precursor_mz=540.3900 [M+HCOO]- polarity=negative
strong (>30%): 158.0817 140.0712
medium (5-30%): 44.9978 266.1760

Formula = C29H53NO5
Class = Amino acids, peptides, and analogues
Smiles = N(C=O)C(CC(C)C)C(=O)OC(CCCCCCCCCCC)CC1OC(=O)C1CCCCCC
Name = orlistat
Instrument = Orbitrap ID-X
Collision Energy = 15% (normalized)
